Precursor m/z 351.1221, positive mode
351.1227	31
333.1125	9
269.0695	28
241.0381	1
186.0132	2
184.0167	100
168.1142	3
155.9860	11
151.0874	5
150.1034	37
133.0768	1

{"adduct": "[M+H]+", "neutral_mass": "350.1146", "formula": "C16H19ClN4O3", "fragments": "269.0695 C12H14ClN2O3+, 184.0167 C8H7ClNO2+, 150.1034 C8H12N3+", "smiles": "CCOc1ncc(C(=O)NC2CCOC2c2cnn(C)c2)cc1Cl", "instrument": "Bruker timsTOF Pro 2", "collision_energy": "20 eV", "ccs": "193.7"}
